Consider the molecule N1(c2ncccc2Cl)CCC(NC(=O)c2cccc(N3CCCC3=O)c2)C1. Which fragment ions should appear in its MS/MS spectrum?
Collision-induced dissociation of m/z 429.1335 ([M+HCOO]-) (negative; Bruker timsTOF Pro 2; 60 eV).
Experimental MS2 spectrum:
│ M/Z │ I(rel) % │ ion │
│ 84.043 │ 8 │  │
│ 92.033 │ 5 │  │
│ 127.007 │ 24 │ C5H4ClN2- │
│ 132.083 │ 4 │ C9H10N- │
│ 135.062 │ 7 │  │
│ 142.065 │ 3 │ C10H8N- │
│ 153.024 │ 8 │ C7H6ClN2- │
│ 160.076 │ 100 │ C10H10NO- │
│ 173.073 │ 4 │  │
│ 174.089 │ 6 │  │
│ 202.084 │ 13 │  │
│ 202.091 │ 4 │  │
│ 228.050 │ 3 │  │
│ 241.084 │ 3 │  │
│ 243.114 │ 35 │ C14H15N2O2- │
